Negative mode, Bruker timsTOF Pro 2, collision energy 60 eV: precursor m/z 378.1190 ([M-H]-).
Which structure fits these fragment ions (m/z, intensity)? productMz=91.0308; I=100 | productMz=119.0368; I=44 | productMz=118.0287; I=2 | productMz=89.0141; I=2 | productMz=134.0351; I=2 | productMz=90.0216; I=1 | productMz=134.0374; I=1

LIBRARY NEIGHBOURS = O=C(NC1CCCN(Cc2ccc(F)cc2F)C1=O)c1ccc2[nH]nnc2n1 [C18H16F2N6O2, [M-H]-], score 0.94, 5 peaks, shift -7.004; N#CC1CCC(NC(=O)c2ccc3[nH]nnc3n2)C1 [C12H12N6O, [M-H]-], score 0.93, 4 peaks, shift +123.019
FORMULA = C17H16F3N5O2
PRECURSOR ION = C17H15F3N5O2-
FRAGMENTS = 119.0368 C5H3N4-
RDBE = 11
GROUPS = amide, alcohol, benzene ring, pyridine, trifluoromethyl
SMILES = C(NC(=O)c1ccc2[nH]nnc2n1)C(CO)Cc1ccc(C(F)(F)F)cc1
